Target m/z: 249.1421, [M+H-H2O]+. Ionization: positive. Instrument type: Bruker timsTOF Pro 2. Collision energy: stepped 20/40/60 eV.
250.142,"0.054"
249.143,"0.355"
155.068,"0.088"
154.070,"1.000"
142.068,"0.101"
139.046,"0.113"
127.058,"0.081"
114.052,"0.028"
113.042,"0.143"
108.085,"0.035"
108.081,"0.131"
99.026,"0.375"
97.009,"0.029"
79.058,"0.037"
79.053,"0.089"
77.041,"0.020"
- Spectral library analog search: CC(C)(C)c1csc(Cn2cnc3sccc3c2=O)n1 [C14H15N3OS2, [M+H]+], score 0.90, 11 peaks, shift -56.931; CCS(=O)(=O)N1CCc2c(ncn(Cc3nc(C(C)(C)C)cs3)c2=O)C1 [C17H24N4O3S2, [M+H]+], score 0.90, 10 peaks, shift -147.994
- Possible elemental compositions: C14H22N2OS (+0.4 ppm), C12H24FO3P (+2.6 ppm), C11H20F2N2O3 (+4.5 ppm); 14 CHNOPSFCl formulas within 10 ppm
- Formula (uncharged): C14H22N2OS
- Can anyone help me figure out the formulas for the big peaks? 154.070 C8H12NS+, 142.068 C7H12NS+, 139.046 C7H9NS+, 108.081 C7H10N+, 79.053 C6H7+
- Canonical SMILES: CC(C)(C)c1csc(CN2CC(O)(C3CC3)C2)n1
